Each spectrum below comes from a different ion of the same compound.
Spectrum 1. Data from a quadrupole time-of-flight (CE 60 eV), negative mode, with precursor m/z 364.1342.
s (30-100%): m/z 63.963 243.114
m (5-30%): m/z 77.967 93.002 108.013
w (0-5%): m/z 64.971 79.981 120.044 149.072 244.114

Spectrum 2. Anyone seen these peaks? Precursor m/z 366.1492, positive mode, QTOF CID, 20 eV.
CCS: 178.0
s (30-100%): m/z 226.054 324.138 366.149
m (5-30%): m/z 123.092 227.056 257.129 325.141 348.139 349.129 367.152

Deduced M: 365.1415 from 364.1342 as [M-H]-, 365.1419 from 366.1492 as [M+H]+.
Question: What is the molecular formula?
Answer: C17H23N3O4S
Question: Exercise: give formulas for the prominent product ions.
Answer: from the [M+H]+ precursor, 348.139 C17H22N3O3S+, 324.138 C15H22N3O3S+, 257.129 C15H17N2O2+, 226.054 C10H12NO3S+, 123.092 C7H11N2+
Question: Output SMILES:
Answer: CCS(=O)(=O)NCc1ccc(C(=O)N2C3CCC2CC(=O)NC3)cc1
Question: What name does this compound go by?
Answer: N-[(4-{4-oxo-3,9-diazabicyclo[4.2.1]nonane-9-carbonyl}phenyl)methyl]ethane-1-sulfonamide
